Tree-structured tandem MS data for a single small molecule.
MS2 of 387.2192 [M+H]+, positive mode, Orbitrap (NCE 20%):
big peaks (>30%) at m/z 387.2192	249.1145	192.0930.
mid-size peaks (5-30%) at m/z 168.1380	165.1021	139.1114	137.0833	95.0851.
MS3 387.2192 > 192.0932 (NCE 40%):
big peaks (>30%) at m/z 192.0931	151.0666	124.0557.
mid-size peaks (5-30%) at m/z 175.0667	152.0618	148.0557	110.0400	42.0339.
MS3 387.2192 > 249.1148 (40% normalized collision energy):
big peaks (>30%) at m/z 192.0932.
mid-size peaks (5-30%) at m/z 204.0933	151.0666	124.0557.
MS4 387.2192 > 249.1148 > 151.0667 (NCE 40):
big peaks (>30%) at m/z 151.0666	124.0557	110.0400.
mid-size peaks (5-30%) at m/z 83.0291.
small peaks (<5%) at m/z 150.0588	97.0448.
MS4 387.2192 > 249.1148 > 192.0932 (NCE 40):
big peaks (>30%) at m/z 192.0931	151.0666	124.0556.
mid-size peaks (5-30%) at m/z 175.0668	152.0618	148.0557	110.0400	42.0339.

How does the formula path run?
C21H28FN4O2+ -(C11H17NO2)-> C10H11FN3+
C21H28FN4O2+ -(C9H14O)-> C12H14FN4O+ -(C2H3NO)-> C10H11FN3+
Assigned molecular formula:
C21H27FN4O2
Suggested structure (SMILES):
C1COCCC12CCCC2NCC(=O)Nc1cc(C)nn1-c1ccc(F)cc1
